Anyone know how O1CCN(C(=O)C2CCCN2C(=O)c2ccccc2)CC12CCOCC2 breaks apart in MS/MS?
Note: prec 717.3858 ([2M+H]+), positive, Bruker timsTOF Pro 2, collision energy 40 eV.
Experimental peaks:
major, > 30 % at m/z 174.092 [C11H12NO+]	202.088 [C12H12NO2+].
moderate, 5–30 % at m/z 105.034 [C7H5O+].
CCS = 260.6
